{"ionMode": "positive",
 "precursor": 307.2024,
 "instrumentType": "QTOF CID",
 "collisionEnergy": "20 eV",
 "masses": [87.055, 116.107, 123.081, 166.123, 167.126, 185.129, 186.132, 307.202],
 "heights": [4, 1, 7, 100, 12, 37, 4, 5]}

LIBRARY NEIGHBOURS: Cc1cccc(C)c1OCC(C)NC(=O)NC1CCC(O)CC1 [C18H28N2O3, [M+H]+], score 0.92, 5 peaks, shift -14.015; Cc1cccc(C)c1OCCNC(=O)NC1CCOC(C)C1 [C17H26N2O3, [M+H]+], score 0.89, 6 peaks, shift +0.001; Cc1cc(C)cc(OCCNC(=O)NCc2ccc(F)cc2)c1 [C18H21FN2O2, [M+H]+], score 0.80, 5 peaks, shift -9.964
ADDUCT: [M+H]+
CANDIDATE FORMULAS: C17H26N2O3 (+2.6 ppm), C15H31O4P (-2.8 ppm), C15H23FN6 (-5.6 ppm), C17H26F4 (-6.3 ppm), C12H24F2N6O (-9.3 ppm); 14 CHNOPSFCl formulas within 10 ppm
FORMULA: C17H26N2O3
SMILES: Cc1cc(C)cc(OCCNC(=O)NC2CCC(O)CC2)c1
NAME: 3-[2-(3,5-dimethylphenoxy)ethyl]-1-(4-hydroxycyclohexyl)urea
